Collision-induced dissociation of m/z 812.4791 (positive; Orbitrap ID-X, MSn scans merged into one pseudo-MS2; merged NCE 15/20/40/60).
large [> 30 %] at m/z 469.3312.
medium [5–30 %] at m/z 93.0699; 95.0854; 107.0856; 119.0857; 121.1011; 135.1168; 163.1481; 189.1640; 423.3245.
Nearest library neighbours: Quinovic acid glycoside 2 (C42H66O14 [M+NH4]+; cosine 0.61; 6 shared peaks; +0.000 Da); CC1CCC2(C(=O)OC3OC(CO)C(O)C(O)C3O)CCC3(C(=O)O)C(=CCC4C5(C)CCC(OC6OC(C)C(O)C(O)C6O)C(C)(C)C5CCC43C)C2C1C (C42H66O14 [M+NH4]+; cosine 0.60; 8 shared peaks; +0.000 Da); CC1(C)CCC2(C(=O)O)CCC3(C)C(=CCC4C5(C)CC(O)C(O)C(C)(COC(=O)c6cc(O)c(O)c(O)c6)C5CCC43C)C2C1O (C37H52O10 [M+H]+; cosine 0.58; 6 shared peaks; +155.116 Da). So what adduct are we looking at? [M+NH4]+. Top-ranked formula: C42H66O14. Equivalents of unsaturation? 10. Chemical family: Prenol lipids / Terpene glycosides. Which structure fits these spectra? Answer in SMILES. CC1OC(OC2CCC3(C)C(CCC4(C)C3CC=C3C5CC(C)(C)CCC5(C(=O)OC5OC(CO)C(O)C(O)C5O)CCC34C(=O)O)C2(C)C)C(O)C(O)C1O. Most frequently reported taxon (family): Rubiaceae.
